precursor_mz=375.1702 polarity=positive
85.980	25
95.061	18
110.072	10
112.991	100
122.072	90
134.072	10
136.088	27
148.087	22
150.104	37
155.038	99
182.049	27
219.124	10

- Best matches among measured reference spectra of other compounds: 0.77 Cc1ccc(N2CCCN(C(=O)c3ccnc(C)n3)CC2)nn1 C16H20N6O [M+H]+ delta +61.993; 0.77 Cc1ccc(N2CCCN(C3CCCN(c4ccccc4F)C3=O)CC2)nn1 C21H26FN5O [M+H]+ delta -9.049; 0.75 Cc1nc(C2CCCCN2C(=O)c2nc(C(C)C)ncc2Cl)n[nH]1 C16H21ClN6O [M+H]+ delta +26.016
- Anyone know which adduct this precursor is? [M+H]+
- Neutral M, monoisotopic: 374.1622
- What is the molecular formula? C18H23ClN6O
- Give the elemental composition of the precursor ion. C18H24ClN6O+
- Formula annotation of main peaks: 182.049 C8H9ClN3+; 155.038 C7H8ClN2+; 148.087 C8H10N3+; 136.088 C7H10N3+; 112.991 C4H2ClN2+
- Key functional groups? amide, pyrimidine, aryl chloride
- Structure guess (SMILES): Cc1ccc(N2CCCN(C(=O)c3nc(C(C)C)ncc3Cl)CC2)nn1
- MS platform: Bruker timsTOF Pro 2
- Collision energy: 60 eV
- CCS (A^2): 181.8
